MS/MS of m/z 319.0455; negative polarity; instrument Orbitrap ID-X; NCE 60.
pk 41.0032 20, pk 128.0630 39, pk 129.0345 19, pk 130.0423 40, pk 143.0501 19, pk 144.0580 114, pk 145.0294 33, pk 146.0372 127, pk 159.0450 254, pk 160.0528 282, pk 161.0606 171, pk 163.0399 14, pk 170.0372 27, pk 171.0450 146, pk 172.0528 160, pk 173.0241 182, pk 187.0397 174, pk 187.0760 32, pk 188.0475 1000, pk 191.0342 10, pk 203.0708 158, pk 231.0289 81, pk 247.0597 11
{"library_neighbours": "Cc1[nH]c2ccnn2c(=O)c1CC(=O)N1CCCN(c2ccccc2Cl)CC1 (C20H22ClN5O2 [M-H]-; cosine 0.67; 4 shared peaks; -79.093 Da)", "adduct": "[M-H]-", "formula": "C15H12O8", "fragments": "231.0289 C12H7O5-, 203.0708 C12H11O3-, 187.0760 C12H11O2-", "class": "Benzene and substituted derivatives / Benzoic acids and derivatives", "smiles": "COc1cc(O)c(C(=O)O)c(-c2c(C)cc(C(=O)O)oc2=O)c1", "name": "alternarian acid", "main_genus": "Alternaria"}
